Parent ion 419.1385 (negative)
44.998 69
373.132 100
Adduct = [M+HCOO]-
Formula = C20H23ClN2O3
Fragments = 373.132 C20H22ClN2O3-
Groups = amide, imide, benzene ring, aryl chloride
Smiles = CC(C(=O)NC1CCc2cc(Cl)ccc21)N1C(=O)C2CCCCC2C1=O
Name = N-(5-chloro-2,3-dihydro-1H-inden-1-yl)-2-(1,3-dioxo-octahydro-1H-isoindol-2-yl)propanamide
Instrument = Orbitrap ID-X
Collision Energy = NCE 15%
